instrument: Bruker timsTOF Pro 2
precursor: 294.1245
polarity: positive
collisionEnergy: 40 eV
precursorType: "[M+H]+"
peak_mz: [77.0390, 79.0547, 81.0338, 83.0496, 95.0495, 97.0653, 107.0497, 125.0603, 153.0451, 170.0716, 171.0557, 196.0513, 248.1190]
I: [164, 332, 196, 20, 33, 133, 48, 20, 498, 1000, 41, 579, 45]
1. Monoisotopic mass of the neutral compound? 293.1164
2. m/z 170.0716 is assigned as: C10H8N3+
3. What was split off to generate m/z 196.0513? C6H10O
4. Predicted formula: C17H15N3O2
5. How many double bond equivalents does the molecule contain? 12
6. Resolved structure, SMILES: N#Cc1cc(NC(=O)C2CC3CCC2O3)nc2ccccc12
